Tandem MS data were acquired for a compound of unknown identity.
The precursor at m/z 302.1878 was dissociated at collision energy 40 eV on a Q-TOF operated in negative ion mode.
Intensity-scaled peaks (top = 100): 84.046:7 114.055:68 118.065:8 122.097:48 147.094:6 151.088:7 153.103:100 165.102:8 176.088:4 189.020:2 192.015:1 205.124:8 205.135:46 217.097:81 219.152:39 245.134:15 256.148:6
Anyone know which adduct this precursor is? [M-H]-. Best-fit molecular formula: C17H25N3O2. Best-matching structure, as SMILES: CC(C)Cc1c[nH]c(C(=O)N2CCCC2C(=O)NC2CC2)c1. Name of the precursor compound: N-cyclopropyl-1-[4-(2-methylpropyl)-1H-pyrrole-2-carbonyl]pyrrolidine-2-carboxamide.
